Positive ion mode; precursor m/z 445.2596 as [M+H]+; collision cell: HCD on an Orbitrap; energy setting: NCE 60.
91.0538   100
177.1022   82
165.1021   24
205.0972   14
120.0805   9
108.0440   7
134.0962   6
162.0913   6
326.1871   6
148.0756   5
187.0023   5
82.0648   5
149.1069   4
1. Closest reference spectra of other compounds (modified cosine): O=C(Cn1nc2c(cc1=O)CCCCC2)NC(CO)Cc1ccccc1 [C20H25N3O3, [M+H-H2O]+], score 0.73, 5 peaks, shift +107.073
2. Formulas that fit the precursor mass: C17H30F2N10O2 (+0.4 ppm), C27H32N4O2 (-0.5 ppm), C22H35F3N4S (-2.5 ppm), C20H37FN6S2 (+4.1 ppm), C17H33FN10OS (-4.6 ppm); 53 CHNOPSFCl formulas within 5 ppm
3. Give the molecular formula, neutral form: C27H32N4O2
4. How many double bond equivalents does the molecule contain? 14
5. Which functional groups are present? amide, tertiary amine, benzene ring, pyrimidine
6. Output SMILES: Cc1cc(NC(=O)Cn2c(C(C)C)nc3c(c2=O)CN(Cc2ccccc2)CC3)ccc1C
